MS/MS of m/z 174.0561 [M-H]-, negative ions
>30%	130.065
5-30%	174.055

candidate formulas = C10H9NO2 (+0.3 ppm)
formula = C10H9NO2
rdbe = 7
class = Organoheterocyclic compounds > Indoles and derivatives
groups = carboxylic acid, benzene ring, indole
smiles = Cn1c(C(=O)O)cc2ccccc21
instrument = Orbitrap ID-X
collision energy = NCE 20%
